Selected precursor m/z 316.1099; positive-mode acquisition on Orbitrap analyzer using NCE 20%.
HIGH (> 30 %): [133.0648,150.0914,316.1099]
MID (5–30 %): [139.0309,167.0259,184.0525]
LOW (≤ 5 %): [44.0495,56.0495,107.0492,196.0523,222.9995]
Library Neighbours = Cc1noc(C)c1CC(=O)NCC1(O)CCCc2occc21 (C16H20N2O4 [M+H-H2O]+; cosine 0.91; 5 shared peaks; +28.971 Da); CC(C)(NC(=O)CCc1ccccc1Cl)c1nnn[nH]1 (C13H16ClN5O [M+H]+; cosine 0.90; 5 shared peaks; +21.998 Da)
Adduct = [M+H]+
Formula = C18H18ClNO2
Groups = amide; benzene ring; aryl chloride
Smiles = O=C(CCc1cccc(Cl)c1)NCC1COc2ccccc21
